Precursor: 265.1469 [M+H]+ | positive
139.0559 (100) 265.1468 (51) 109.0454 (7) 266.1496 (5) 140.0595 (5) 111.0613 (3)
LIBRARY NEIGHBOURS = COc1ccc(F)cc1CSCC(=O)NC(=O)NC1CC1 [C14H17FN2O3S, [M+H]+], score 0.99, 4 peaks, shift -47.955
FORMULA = C13H17FN4O
PRECURSOR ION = C13H18FN4O+
RDBE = 7
SMILES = COc1ccc(F)cc1CNc1nnc(C(C)C)[nH]1
INSTRUMENT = Bruker timsTOF Pro 2
COLLISION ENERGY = 20 eV
